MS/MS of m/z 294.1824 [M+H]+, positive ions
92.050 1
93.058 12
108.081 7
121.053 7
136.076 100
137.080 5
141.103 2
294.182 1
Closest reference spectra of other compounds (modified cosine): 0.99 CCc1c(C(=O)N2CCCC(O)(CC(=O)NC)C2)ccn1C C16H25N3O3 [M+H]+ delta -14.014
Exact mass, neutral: 293.1739
Determine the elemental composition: C15H23N3O3
Annotate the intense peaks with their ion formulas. 136.076 C8H10NO+, 108.081 C7H10N+, 93.058 C6H7N+
Functional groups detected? amide, alcohol, piperidine
Proposed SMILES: CCc1c(C(=O)N2CCCC(O)(CC(N)=O)C2)ccn1C
Instrument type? Bruker timsTOF Pro 2
Collision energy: stepped 20/40/60 eV
CCS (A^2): 166.9
